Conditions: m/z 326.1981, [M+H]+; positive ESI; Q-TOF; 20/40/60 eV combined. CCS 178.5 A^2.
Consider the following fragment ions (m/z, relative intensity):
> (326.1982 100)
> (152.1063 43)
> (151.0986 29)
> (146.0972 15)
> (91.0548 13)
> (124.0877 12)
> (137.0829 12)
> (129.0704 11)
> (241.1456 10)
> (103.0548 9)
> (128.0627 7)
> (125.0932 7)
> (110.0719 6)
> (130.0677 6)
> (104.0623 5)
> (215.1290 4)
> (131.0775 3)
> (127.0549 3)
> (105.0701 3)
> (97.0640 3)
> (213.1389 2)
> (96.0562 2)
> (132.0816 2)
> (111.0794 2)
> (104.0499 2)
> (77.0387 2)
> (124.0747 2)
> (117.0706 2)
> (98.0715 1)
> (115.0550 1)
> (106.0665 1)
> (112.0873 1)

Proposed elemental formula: C18H23N5O. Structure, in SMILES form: CCc1nnc2n1CCN(C(C(=O)NC1CC1)c1ccccc1)C2.
